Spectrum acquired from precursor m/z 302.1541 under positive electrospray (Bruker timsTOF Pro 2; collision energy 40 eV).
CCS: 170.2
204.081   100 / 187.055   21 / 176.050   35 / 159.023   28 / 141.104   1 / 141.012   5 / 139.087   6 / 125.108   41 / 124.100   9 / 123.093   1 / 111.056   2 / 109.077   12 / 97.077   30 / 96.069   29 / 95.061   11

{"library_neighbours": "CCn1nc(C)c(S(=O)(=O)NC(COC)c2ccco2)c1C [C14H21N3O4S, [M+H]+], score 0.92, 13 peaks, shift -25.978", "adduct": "[M+H]+", "candidate_formulas": "C21H19NO (+0.5 ppm), C8H18F3N7O2 (-1.9 ppm), C13H23N3O3S (+2.7 ppm), C9H23N3O8 (-5.6 ppm), C13H26ClF2NS (+8.5 ppm); 26 CHNOPSFCl formulas within 10 ppm", "formula": "C13H23N3O3S", "precursor_ion": "C13H24N3O3S+", "fragments": "204.081 C7H14N3O2S+; 125.108 C7H13N2+; 97.077 C5H9N2+", "smiles": "CCn1nc(C)c(S(=O)(=O)NC2(C)CCOCC2)c1C"}
